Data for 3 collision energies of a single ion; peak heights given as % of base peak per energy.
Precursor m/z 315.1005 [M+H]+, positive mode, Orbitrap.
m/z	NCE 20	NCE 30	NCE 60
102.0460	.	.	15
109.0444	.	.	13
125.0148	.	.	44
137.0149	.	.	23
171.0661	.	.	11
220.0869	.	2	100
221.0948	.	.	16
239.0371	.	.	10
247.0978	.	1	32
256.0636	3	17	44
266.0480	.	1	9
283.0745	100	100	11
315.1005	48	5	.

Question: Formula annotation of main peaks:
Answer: 283.0745 C15H12ClN4+, 247.0978 C15H11N4+, 171.0661 C9H7N4+, 137.0149 C8H6Cl+, 125.0148 C7H6Cl+, 102.0460 C8H6+
Question: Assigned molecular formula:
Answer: C16H15ClN4O
Question: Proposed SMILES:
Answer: COC(CNc1ncnc2ncccc12)c1ccccc1Cl
Question: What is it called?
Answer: N-[2-(2-Chlorophenyl)-2-methoxyethyl]pyrido[2,3-d]pyrimidin-4-amine
